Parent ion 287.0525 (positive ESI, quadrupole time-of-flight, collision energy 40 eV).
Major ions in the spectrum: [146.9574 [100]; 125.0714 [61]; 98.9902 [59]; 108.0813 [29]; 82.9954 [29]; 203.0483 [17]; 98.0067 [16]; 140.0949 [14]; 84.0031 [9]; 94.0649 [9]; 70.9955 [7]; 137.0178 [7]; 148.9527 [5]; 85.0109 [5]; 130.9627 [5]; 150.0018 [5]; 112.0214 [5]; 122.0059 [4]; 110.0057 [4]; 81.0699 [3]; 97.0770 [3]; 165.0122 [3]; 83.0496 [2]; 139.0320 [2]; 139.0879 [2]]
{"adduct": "[M+H]+", "formula": "C11H14N2O3S2", "smiles": "o1nc(NS(=O)(=O)c2cccs2)cc1C(C)(C)C", "name": "N-(5-tert-butyl-1,2-oxazol-3-yl)thiophene-2-sulfonamide"}
